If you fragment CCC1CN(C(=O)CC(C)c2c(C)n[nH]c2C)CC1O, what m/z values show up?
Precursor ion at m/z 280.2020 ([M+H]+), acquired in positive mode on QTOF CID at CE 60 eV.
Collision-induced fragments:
Dominant (over 30%): 123.0926 [C7H11N2+] | Intermediate (5 to 30%): 67.0418 [C4H5N+]	80.0497 [C5H6N+]	81.0575 [C5H7N+]	82.0652 [C5H8N+]	95.0608 [C5H7N2+]	97.0767 [C5H9N2+]	108.0689 [C6H8N2+] | Minor (up to 5%): 68.0499 [C4H6N+]	77.0391 [C6H5+]	79.0544 [C6H7+]	94.0653 [C6H8N+]	96.0812 [C6H10N+]	98.0970 [C6H12N+]	107.0611 [C6H7N2+]
CCS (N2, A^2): 172.6
